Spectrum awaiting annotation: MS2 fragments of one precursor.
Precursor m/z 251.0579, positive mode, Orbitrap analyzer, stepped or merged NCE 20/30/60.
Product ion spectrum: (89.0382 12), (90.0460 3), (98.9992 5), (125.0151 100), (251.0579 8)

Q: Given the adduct [M+H]+, what is the neutral mass? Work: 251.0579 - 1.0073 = 250.0506 Da.
Elemental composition C12H11ClN2O2 (-1.1 ppm, RDBE 8), picked from 15 formulas within 5 ppm.
Peak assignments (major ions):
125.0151 C7H6Cl+, loss of C5H6N2O2; chlorobenzyl
89.0382 C7H5+, loss of C5H7ClN2O2
Q: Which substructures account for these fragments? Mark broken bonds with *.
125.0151 *Cc1cccc(Cl)c1
89.0382 *Cc1cccc(*)c1
The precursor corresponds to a C12H11ClN2O2 species with structure Cc1nn(Cc2cccc(Cl)c2)cc1C(=O)O.
